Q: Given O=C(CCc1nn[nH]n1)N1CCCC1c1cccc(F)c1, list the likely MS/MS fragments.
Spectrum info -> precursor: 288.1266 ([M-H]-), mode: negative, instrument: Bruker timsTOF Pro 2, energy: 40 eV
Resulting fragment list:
- over 30%: 95.0300 [C6H4F-] 110.0611 [C6H8NO-] 178.0674 [C10H9FNO-]
- 5 to 30%: 109.0454 [C7H6F-] 123.0312 [C4H3N4O-] 135.0248 [C8H4FO-] 162.0722 [C10H9FN-] 206.0988 [C12H13FNO-]
